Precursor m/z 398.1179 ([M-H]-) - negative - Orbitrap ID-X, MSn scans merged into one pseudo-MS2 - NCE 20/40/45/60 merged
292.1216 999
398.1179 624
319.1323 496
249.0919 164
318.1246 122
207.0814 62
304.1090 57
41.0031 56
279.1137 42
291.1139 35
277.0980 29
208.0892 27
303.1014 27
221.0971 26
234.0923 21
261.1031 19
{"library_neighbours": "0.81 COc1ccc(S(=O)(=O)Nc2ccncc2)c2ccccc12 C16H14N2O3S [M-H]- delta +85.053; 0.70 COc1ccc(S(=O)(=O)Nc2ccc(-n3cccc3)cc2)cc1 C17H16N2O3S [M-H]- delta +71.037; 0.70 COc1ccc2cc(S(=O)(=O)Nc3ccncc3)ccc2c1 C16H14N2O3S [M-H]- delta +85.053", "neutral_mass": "399.1253", "formula": "C20H21N3O4S", "groups": "methoxy, aniline nitrogen, sulfonamide, benzene ring", "smiles": "COc1cc(C)c(S(=O)(=O)Nc2cccc(-c3ccc(=O)n(C)n3)c2)cc1C"}
